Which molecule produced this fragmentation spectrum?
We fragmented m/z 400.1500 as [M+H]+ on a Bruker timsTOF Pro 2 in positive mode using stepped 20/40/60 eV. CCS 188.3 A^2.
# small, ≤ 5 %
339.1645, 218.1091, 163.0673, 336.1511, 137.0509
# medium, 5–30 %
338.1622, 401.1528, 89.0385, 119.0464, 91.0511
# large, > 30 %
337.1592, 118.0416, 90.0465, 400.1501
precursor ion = C21H23FN3O2S+
formula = C21H22FN3O2S
groups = amide, benzene ring, piperidine, imidazole, aryl fluoride
smiles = CS(=O)Cc1cccc(C(=O)N2CCC(c3nc4c(F)cccc4[nH]3)CC2)c1
name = 4-fluoro-2-{1-[3-(methanesulfinylmethyl)benzoyl]piperidin-4-yl}-1H-1,3-benzodiazole
